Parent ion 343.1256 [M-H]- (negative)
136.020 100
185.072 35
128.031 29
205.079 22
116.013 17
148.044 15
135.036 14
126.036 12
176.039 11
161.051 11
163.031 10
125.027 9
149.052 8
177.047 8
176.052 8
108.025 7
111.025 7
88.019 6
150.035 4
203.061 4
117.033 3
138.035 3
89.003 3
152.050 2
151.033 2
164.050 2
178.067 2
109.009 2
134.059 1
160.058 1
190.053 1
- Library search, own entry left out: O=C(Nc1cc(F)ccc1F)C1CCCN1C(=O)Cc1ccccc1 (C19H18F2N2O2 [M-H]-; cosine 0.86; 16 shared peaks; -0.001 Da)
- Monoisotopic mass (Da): 344.1336
- Molecular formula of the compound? C19H18F2N2O2
- What's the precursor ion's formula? C19H17F2N2O2-
- Fragment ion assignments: 205.079 C11H10FN2O-, 185.072 C11H9N2O-, 177.047 C9H6FN2O-, 176.039 C9H5FN2O-, 163.031 C8H4FN2O-, 128.031 C6H4F2N-, 125.027 C9H3N-, 116.013 C7H2NO-
- List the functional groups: amide; benzene ring; pyrrolidine; aryl fluoride
- Best-matching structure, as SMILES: O=C(Nc1ccc(F)cc1F)C1CCCN1C(=O)Cc1ccccc1
- Instrument: Bruker timsTOF Pro 2
- Which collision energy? 60 eV
- CCS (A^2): 181.3
